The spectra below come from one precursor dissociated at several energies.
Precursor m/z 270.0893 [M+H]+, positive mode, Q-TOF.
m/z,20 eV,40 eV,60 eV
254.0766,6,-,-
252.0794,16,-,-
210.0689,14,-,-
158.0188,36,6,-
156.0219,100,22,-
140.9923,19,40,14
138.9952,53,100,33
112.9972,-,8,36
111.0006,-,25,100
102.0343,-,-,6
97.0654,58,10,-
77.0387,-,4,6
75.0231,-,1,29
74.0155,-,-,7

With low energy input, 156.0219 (C7H7ClNO+) is the prominent product ion; with high energy input, 111.0006 (C6H4Cl+) is.
What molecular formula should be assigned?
C13H16ClNO3
Suggested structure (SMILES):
CCC(C)(CC(=O)O)NC(=O)c1ccccc1Cl
